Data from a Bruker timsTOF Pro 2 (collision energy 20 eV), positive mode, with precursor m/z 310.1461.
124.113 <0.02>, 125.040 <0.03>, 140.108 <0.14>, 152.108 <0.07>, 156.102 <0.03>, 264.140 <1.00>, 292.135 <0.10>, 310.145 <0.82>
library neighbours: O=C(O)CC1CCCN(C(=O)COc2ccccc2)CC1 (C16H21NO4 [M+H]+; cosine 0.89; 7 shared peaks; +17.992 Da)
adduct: [M+H]+
formula: C16H20FNO4
fragments: 292.135 C16H19FNO3+, 264.140 C15H19FNO2+, 140.108 C8H14NO+
neutral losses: H2O (water) to 292.135, CH2O2 (formic acid (or H2O + CO)) to 264.140
name: 2-{1-[2-(3-fluorophenoxy)acetyl]azepan-4-yl}acetic acid
smiles: O=C(O)CC1CCCN(C(=O)COc2cccc(F)c2)CC1
